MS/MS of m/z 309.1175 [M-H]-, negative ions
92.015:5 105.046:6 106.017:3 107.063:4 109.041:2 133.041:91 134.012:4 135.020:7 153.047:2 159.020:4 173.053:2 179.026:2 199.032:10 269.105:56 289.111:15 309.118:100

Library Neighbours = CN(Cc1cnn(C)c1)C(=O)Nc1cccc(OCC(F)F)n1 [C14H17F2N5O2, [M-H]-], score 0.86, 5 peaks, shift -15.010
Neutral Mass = 310.1241
Candidate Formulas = C17H18N4S (-1.4 ppm), C14H16F2N4O2 (+2.1 ppm), C14H19FN4OS (-5.1 ppm), C8H18F4N4O4 (-5.3 ppm), C11H20F2N4O2S (-8.8 ppm); 37 CHNOPSFCl formulas within 10 ppm
Formula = C14H16F2N4O2
Precursor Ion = C14H15F2N4O2-
Fragments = 289.111 C14H14FN4O2-; 269.105 C14H13N4O2-; 133.041 C7H5N2O-
Groups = nitrile; urea; pyridine; piperidine
Smiles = N#CC1CCN(C(=O)Nc2cccc(OCC(F)F)n2)CC1
Instrument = Bruker timsTOF Pro 2
Collision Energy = stepped 20/40/60 eV
Ccs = 172.8
